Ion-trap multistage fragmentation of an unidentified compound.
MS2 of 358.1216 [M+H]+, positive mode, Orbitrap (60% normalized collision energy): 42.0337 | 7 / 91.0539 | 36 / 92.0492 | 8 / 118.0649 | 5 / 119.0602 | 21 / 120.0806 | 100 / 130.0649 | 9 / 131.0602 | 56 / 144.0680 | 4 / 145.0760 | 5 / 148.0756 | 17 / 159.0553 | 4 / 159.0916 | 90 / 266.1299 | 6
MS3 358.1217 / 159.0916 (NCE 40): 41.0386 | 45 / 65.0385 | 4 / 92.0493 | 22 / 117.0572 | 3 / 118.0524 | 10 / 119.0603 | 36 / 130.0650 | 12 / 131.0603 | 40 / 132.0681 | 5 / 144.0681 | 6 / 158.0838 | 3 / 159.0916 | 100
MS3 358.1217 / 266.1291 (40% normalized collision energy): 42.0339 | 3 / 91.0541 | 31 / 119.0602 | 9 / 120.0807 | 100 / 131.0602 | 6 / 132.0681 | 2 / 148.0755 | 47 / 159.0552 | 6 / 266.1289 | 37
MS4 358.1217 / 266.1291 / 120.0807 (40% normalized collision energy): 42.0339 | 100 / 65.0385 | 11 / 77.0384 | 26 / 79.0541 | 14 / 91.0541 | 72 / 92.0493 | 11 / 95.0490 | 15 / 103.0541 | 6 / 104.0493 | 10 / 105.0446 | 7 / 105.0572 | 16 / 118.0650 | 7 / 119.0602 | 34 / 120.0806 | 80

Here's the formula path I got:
C18H20N3O3S+, minus C8H9NO3S gives C10H11N2+
C18H20N3O3S+, minus C2H4O2S gives C16H16N3O+, minus C8H6N2O gives C8H10N+
{"formula": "C18H19N3O3S", "smiles": "CN(C(=O)CN1c2ccccc2N(C2CC2)S1(=O)=O)c1ccccc1", "name": "2-(3-cyclopropyl-2,2-dioxo-1,3-dihydro-2lambda6,1,3-benzothiadiazol-1-yl)-N-methyl-N-phenylacetamide"}
